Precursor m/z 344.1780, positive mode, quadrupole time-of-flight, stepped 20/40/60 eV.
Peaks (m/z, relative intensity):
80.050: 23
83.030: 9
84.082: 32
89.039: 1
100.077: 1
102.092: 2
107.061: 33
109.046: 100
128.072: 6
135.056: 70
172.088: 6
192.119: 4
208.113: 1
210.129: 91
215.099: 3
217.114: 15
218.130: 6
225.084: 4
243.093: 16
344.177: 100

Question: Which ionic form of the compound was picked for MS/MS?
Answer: [M+H]+
Question: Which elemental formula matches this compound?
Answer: C19H22FN3O2
Question: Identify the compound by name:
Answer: (3S)-1-(3-cyclopropyl-1H-pyrazole-4-carbonyl)-3-[(2-fluorophenyl)methoxy]piperidine
Question: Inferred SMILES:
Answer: O=C(c1c[nH]nc1C1CC1)N1CCCC(OCc2ccccc2F)C1
